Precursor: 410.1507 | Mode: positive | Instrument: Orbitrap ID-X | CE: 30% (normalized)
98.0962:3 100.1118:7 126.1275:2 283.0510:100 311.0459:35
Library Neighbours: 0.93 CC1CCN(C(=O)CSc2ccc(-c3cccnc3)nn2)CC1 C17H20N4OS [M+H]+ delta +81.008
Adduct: [M+H]+
Formula: C20H22F3N3OS
Precursor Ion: C20H23F3N3OS+
Fragments: 311.0459 C14H10F3N2OS+, 283.0510 C13H10F3N2S+, 100.1118 C6H14N+
Groups: amide, thioether, benzene ring, piperidine, pyrimidine, trifluoromethyl
Smiles: CC1CCCN(C(=O)C(C)Sc2nc(-c3ccccc3)cc(C(F)(F)F)n2)C1
Name: 1-(3-methylpiperidin-1-yl)-2-{[4-phenyl-6-(trifluoromethyl)pyrimidin-2-yl]sulfanyl}propan-1-one
